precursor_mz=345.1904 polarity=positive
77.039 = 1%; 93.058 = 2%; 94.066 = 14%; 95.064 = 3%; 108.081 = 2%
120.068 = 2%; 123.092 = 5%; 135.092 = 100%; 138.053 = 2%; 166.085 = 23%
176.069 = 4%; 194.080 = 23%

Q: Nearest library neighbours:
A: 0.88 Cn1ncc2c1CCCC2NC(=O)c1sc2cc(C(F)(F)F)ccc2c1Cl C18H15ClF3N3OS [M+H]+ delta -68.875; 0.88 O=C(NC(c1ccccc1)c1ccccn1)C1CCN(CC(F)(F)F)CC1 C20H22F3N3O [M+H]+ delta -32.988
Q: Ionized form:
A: [M+H]+
Q: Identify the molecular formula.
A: C16H23F3N4O
Q: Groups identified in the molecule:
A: amide; tertiary amine; piperidine; pyrazole; trifluoromethyl
Q: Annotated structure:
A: C1CN(CC(F)(F)F)CCC1C(=O)NCc1cc(C2CC2)nn1C
Q: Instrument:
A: Bruker timsTOF Pro 2
Q: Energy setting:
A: 40 eV
Q: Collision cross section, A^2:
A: 180.9
